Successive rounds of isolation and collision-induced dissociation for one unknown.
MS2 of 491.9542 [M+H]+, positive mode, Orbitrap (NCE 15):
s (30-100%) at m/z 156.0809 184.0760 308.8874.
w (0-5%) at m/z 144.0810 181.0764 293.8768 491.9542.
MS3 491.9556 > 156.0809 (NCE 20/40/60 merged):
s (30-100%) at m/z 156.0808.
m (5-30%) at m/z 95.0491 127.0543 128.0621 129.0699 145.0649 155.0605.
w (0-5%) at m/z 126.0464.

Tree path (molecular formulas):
C19H16Br2N3O3+ -(C8H6Br2N2O3)-> C11H10N+
Question: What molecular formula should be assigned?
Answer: C19H15Br2N3O3
Question: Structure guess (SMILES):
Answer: O=C(CNc1ccc2ccccc2c1)NN=Cc1cc(Br)c(O)c(Br)c1O
